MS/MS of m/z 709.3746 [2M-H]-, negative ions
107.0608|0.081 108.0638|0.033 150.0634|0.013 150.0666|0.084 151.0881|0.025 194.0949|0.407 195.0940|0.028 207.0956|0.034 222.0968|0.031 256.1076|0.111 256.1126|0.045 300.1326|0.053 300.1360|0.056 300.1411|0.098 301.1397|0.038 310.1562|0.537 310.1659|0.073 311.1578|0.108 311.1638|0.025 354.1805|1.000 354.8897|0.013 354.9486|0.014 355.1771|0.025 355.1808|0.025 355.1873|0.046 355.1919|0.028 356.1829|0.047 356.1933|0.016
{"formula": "C20H25N3O3", "fragments": "354.1805 C20H24N3O3-, 310.1562 C18H20N3O2-, 194.0949 C9H12N3O2-", "smiles": "c1(C(=O)NCc2ccccc2OC2CCC2)n[nH]c2c1CC(C)OC2C", "name": "rac-(5R,7S)-N-[(2-cyclobutoxyphenyl)methyl]-5,7-dimethyl-1H,4H,5H,7H-pyrano[3,4-c]pyrazole-3-carboxamide", "instrument": "Bruker timsTOF Pro 2", "collision_energy": "60 eV", "ccs": "262.8"}
